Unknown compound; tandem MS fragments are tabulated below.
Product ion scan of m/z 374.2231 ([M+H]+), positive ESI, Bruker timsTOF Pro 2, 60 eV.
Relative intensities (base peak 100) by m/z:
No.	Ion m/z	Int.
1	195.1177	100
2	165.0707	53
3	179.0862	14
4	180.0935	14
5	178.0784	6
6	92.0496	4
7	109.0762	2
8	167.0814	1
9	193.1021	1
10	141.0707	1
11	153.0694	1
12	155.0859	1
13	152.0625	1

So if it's [M+H]+, the molecule itself is 374.2231 - 1.0073 = 373.2158 Da.
formula_candidates=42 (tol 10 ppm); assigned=C24H27N3O; error=+1.1 ppm; rdbe=13
Which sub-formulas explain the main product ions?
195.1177 C15H15+, loss of C9H13N3O
180.0935 C14H12+, loss of C10H16N3O
179.0862 C14H11+, loss of C10H17N3O
178.0784 C14H10+, loss of C10H18N3O
165.0707 C13H9+, loss of C11H19N3O
92.0496 C6H6N+, loss of C18H22N2O
Fragment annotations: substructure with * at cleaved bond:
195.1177 *Cc1ccc(-c2cc(C)cc(C)c2)cc1
180.0935 *c1ccc(-c2cc(C)cc(C)c2)cc1
179.0862 *c1ccc(-c2cc(C)cc(C)c2)cc1
92.0496 *Cc1ccccn1
Output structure Cc1cc(C)cc(-c2ccc(CNCCC(=O)NCc3ccccn3)cc2)c1, formula C24H27N3O.
